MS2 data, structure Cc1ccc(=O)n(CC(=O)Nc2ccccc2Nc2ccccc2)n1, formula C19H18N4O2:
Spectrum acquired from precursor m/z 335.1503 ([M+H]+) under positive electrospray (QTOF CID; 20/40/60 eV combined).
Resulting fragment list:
strong (>30%): 123.056 151.051
medium (5-30%): 317.140 207.093 95.061 206.085 105.045
CCS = 177.6
